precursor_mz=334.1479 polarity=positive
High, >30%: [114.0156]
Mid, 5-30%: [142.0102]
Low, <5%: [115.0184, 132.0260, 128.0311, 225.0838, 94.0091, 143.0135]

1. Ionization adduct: [M+H]+
2. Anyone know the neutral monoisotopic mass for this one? 333.1401
3. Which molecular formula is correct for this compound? C16H17F2N5O
4. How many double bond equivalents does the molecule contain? 10
5. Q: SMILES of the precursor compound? C1CC1c1cn(CC2CCCN2C(=O)c2ncc(F)cc2F)nn1
6. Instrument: Bruker timsTOF Pro 2
7. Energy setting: 60 eV
8. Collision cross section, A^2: 172.6
